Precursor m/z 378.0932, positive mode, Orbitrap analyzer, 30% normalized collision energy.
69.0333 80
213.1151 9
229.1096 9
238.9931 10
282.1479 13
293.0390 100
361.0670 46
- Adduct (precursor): [M+H]+
- Give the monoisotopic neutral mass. 377.0851
- Provide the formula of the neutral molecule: C16H20BrN5O
- Best-matching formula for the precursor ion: C16H21BrN5O+
- Main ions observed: 361.0670 C16H18BrN4O+, 282.1479 C16H18N4O+, 69.0333 C4H5O+
- Which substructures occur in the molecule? amide; primary amine; pyridine; piperidine; aryl bromide
- Which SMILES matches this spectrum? NC1CCCN(c2c(Br)cnc3[nH]cc(NC(=O)C4CC4)c23)C1
